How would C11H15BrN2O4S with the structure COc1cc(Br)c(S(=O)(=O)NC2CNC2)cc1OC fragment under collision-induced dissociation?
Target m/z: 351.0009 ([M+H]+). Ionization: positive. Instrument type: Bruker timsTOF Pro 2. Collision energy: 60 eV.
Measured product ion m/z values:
m/z	Intensität	Zuordnung
212.9578	365
198.9392	617	C7H4BrO2+
172.9249	312
171.9529	999	C6H5BrO+
108.0578	428	C7H8O+
107.0486	731	C7H7O+
93.0345	389
78.0479	650
Collision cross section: 171.6
